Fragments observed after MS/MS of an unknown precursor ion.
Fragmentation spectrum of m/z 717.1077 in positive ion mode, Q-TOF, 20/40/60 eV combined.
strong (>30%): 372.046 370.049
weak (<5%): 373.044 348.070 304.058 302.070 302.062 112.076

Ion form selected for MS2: [2M+Na]+
neutral_monoisotopic_mass: 347.0594
Can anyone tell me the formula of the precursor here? C28H36Cl2N2NaO10S2+
Main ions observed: 370.049 C14H18ClNNaO5S+
Assign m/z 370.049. C14H18ClNNaO5S+
Molecular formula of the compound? C14H18ClNO5S
How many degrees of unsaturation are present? 6
Which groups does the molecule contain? carboxylic acid; methoxy; sulfonamide; benzene ring; pyrrolidine; aryl chloride
Tentative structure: COCC1(C(=O)O)CCCN1S(=O)(=O)c1ccc(Cl)c(C)c1
